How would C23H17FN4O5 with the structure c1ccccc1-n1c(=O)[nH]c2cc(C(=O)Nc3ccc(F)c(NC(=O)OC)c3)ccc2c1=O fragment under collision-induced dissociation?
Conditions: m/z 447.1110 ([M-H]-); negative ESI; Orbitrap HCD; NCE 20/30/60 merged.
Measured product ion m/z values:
41.998 ... 56
75.024 ... 200
118.029 ... 148
149.046 ... 65
151.031 ... 167
157.004 ... 34
177.010 ... 85
233.035 ... 136
237.066 ... 126
253.042 ... 1000
311.133 ... 193
415.085 ... 895
